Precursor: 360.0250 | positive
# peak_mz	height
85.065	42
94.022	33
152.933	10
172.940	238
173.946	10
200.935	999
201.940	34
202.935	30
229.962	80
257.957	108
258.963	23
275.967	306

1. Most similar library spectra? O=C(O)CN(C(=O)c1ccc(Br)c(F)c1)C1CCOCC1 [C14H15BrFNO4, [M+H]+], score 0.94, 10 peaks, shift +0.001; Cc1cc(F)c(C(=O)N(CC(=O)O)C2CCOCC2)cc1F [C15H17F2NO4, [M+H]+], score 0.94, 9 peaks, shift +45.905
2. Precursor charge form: [M+H]+
3. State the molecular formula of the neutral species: C14H15BrFNO4
4. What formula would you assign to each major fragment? 275.967 C9H8BrFNO3+, 257.957 C9H6BrFNO2+, 229.962 C8H6BrFNO+, 200.935 C7H3BrFO+, 172.940 C6H3BrF+, 94.022 C6H3F+, 85.065 C5H9O+
5. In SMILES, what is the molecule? c1cc(Br)cc(C(=O)N(CC(=O)O)C2CCOCC2)c1F
6. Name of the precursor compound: 2-[1-(5-bromo-2-fluorophenyl)-N-(oxan-4-yl)formamido]acetic acid
7. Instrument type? Bruker timsTOF Pro 2
8. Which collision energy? 20/40/60 eV combined
9. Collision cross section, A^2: 168.0
